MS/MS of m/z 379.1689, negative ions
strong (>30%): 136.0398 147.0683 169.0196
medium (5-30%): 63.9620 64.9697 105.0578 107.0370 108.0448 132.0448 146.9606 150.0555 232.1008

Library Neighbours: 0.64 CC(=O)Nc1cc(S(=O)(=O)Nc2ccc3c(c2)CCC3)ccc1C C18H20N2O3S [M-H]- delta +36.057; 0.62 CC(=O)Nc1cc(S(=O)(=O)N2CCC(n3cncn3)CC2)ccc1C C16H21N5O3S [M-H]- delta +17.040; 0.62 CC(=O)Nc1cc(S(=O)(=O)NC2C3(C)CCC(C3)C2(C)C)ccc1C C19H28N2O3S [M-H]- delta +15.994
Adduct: [M-H]-
Formula: C19H28N2O4S
Groups: amide; sulfonamide; benzene ring; piperidine
Smiles: O=S(=O)(c1ccc(C)c(NC(C)=O)c1)N1CCCC(CC2CCOC2)C1
Instrument: Orbitrap ID-X
Collision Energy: NCE 60
